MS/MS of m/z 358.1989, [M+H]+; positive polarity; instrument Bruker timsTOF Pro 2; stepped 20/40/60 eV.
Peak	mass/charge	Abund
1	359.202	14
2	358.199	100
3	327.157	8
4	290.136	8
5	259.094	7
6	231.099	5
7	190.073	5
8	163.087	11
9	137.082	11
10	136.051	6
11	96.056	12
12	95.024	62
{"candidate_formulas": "C17H23N7O2 (+0.8 ppm), C16H27N3O6 (+4.6 ppm), C11H25F2N7O4 (-5.6 ppm), C11H28ClN7O4 (+7.0 ppm), C15H22F3N7 (+7.7 ppm); 43 CHNOPSFCl formulas within 10 ppm", "formula": "C17H23N7O2", "precursor_ion": "C17H24N7O2+", "groups": "amide, pyrazole", "smiles": "CNC(=O)C1Cn2c(C)nnc2CN1C(=O)c1ccnn1C1CCCC1"}
